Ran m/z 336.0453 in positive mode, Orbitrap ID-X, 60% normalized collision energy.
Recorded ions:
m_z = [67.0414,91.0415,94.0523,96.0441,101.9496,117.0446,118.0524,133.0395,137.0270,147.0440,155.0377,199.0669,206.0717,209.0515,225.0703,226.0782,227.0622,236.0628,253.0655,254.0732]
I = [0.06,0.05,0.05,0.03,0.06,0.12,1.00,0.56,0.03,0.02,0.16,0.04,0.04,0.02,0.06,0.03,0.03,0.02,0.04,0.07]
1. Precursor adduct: [M+H]+
2. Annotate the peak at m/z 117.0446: C7H5N2+
3. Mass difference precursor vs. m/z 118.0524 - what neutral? C7H5FNO4S
4. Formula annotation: C14H10FN3O4S
5. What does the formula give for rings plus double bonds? 11
6. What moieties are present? carboxylic acid; aniline nitrogen; sulfonamide; benzene ring; pyridine; aryl fluoride
7. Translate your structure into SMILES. c12cccnc1[nH]cc2S(=O)(=O)Nc1ccc(F)cc1C(=O)O
